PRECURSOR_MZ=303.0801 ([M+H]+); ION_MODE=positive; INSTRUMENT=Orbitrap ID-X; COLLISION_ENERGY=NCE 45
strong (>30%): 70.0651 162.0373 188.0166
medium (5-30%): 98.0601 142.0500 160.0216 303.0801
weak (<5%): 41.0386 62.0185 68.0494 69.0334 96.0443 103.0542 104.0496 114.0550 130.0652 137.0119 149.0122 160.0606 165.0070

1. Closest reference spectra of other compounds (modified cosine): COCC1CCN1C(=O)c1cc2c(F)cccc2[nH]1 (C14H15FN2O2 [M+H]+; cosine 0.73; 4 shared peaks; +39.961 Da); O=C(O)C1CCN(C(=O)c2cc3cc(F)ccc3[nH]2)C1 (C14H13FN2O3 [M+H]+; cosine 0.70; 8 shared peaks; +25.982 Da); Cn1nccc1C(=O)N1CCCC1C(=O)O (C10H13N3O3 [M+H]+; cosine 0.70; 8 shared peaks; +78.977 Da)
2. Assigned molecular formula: C15H14N2O3S
3. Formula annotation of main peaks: 188.0166 C10H6NOS+; 162.0373 C9H8NS+; 160.0216 C9H6NS+; 142.0500 C6H8NO3+; 70.0651 C4H8N+
4. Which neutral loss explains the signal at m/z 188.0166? C5H9NO2
5. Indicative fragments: 70.0651 = pyrrolinium (proline/pyrrolidine immonium)
6. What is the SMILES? O=C(O)C1CCN(C(=O)c2cc(-c3ccccc3)ns2)C1
